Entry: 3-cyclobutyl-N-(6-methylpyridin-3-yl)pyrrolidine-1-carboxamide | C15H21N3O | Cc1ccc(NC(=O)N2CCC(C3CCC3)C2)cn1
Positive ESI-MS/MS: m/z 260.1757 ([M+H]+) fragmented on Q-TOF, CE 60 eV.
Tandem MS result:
m/z 65.0388 (I 2)
m/z 76.0183 (I 2)
m/z 80.0497 (I 17)
m/z 91.0293 (I 8)
m/z 92.0498 (I 12)
m/z 105.0447 (I 2)
m/z 107.0605 (I 11)
m/z 119.0245 (I 22)
m/z 134.0476 (I 5)
m/z 135.0557 (I 100)
Collision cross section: 169.3
